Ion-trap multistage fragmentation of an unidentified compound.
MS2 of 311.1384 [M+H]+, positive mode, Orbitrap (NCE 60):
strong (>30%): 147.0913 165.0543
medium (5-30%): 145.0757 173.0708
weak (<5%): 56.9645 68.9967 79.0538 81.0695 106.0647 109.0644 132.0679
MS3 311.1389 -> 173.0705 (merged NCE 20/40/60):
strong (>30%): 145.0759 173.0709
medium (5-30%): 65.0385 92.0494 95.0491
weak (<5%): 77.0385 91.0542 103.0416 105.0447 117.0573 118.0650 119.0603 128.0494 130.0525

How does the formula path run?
C18H19N2O3+ -(C8H10O2)-> C10H9N2O+
What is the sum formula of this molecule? C18H18N2O3
Output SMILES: c1c(O)c(CC)cc(C(=O)Cc2nc3ccccc3n2C)c1O
